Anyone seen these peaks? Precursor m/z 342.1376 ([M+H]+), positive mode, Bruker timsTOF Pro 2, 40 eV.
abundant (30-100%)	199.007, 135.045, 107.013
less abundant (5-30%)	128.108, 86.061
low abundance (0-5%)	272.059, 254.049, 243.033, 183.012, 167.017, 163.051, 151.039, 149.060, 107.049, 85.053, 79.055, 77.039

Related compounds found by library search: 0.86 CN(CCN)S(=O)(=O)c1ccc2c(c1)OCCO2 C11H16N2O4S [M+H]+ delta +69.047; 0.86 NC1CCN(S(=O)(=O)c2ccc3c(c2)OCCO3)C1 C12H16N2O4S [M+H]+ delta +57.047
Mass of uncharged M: 341.1297
Proposed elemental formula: C16H23NO5S
Assigned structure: c1ccc2c(c1S(=O)(=O)N1CCOC(C(C)(C)C)C1)OCCO2
